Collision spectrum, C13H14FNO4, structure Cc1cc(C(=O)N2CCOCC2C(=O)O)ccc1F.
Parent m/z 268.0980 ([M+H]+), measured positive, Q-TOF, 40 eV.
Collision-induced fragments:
ions <- data.frame(mzs = c(83.0294, 109.0454, 137.0401),
  intensities = c(8, 74, 100),
  label = c(NA, "C7H6F+", "C8H6FO+"))
Ion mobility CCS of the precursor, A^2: 157.6
